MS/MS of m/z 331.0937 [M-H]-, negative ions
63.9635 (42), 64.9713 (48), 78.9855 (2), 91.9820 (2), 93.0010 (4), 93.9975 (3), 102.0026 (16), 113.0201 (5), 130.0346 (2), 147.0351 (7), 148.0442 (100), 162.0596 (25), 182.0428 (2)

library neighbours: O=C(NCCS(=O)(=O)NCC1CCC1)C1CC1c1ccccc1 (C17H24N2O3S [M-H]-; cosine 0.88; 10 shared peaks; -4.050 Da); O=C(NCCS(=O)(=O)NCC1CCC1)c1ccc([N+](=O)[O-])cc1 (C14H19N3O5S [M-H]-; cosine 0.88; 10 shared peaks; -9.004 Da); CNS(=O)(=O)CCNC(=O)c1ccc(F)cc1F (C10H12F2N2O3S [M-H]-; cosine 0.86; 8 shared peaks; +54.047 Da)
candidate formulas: C14H18F2N2O3S (+1.1 ppm), C9H22ClFN6S2 (-3.1 ppm), C11H25ClN2O3S2 (+4.4 ppm), C10H21ClN2O8 (+7.0 ppm); 82 CHNOPSFCl formulas within 10 ppm
formula: C14H18F2N2O3S
precursor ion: C14H17F2N2O3S-
rdbe: 6
smiles: O=C(NCCS(=O)(=O)NCC1CCC1)c1cc(F)cc(F)c1
name: N-{2-[(cyclobutylmethyl)sulfamoyl]ethyl}-3,5-difluorobenzamide
instrument: Bruker timsTOF Pro 2
collision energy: 40 eV
ccs: 171.9
